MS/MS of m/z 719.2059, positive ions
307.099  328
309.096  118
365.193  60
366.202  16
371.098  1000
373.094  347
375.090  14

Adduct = [2M+Na]+
Formula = C15H22ClFN2O2S
Instrument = Bruker timsTOF Pro 2
Collision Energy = 40 eV
Ccs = 258.5
